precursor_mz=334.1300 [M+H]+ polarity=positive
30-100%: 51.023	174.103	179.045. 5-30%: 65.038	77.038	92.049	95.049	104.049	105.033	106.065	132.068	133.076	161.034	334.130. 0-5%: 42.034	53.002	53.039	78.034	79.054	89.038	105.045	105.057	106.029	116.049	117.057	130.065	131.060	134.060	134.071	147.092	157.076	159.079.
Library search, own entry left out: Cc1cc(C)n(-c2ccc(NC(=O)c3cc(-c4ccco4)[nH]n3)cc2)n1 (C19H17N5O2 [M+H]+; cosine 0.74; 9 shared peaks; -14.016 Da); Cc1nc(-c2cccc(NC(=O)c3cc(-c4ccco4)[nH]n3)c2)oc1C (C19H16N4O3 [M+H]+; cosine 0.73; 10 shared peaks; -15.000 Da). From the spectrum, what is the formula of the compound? C18H15N5O2. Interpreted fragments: 174.103 C10H12N3+, 161.034 C8H5N2O2+, 105.033 C7H5O+, 77.038 C6H5+, 51.023 C4H3+. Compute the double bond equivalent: 14. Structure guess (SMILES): Cc1ccn(-c2cccc(NC(=O)c3cc(-c4ccoc4)n[nH]3)c2)n1. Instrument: Orbitrap ID-X, MSn scans merged into one pseudo-MS2. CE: NCE 20/30/40/60 merged.
